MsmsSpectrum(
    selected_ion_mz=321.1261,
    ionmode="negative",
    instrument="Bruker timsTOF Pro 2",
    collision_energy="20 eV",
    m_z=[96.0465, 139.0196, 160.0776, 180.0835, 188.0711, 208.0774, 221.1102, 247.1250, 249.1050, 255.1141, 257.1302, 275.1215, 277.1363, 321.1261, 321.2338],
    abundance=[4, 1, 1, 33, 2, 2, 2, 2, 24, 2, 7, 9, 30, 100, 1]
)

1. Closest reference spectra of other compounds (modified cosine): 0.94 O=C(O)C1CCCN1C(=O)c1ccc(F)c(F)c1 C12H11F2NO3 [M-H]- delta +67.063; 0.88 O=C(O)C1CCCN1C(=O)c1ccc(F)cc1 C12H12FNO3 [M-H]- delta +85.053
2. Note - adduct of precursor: [M-H]-
3. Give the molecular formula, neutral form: C16H19FN2O4
4. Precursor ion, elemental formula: C16H18FN2O4-
5. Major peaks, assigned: 277.1363 C15H18FN2O2-, 249.1050 C13H14FN2O2-, 180.0835 C10H11FNO-
6. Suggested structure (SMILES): C1CC(C(=O)O)N(C(=O)c2ccc(N3CCOCC3)c(F)c2)C1
